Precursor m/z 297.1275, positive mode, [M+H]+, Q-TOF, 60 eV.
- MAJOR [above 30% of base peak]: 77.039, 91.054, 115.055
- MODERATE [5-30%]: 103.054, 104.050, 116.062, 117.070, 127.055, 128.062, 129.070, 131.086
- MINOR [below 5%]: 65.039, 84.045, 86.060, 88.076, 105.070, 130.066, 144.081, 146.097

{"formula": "C14H20N2O3S", "smiles": "O=S(=O)(N1CCOCC1)N1CCCC1c1ccccc1"}
